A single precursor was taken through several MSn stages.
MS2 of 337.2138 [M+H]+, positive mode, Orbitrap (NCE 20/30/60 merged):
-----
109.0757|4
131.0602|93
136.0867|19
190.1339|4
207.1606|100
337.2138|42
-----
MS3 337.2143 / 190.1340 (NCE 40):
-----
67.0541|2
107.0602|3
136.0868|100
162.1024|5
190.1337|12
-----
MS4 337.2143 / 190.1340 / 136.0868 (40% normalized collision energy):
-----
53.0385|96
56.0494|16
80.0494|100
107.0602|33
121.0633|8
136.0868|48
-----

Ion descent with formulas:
C19H25N6+, minus C8H9N3 gives C11H16N3+, minus C4H6 gives C7H10N3+
Proposed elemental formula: C19H24N6. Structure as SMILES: c1(CC)cc(N2CCC(NCc3ccc4nc[nH]c4c3)CC2)ncn1.
